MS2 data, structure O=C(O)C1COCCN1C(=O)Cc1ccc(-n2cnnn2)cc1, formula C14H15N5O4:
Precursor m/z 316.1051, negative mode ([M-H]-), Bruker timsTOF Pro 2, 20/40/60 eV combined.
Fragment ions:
(130.051, 100.0) C5H8NO3-;
(157.040, 23.6);
(129.045, 18.7);
(174.043, 6.2);
(185.047, 5.5) C9H5N4O-;
(272.115, 5.4) C13H14N5O2-;
(244.109, 4.8);
(217.098, 3.8);
(316.103, 3.0) C14H14N5O4-
